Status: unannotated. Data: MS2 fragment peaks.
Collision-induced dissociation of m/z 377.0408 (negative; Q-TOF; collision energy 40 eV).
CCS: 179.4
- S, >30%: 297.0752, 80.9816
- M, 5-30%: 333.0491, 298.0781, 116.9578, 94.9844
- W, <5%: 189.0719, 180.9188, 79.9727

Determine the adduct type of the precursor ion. [M-H]-
State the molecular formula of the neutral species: C14H19ClN2O4S2
What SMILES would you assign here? O=C(O)C(C1CC1)N1CCCN(S(=O)(=O)c2ccc(Cl)s2)CC1
